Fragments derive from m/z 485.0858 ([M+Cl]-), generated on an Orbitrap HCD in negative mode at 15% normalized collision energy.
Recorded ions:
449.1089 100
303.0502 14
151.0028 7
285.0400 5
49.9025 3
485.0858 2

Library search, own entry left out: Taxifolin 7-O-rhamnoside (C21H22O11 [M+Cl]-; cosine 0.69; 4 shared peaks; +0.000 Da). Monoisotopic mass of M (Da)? 450.1162. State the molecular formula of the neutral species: C21H22O11. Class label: Flavonoid glycosides. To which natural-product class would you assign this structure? Shikimates and Phenylpropanoids; Flavonoids. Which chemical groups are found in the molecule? ketone; phenol; alcohol; glycoside; benzene ring. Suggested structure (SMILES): CC1OC(OC2C(=O)c3c(O)cc(O)cc3OC2c2ccc(O)c(O)c2)C(O)C(O)C1O.
